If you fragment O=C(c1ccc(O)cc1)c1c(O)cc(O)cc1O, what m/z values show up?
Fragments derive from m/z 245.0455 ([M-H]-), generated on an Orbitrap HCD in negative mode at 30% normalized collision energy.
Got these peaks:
Major [> 30 %] | 151.003
Moderate [5–30 %] | 245.045	93.034	107.013
Minor [≤ 5 %] | 65.003	83.013	169.013	63.023
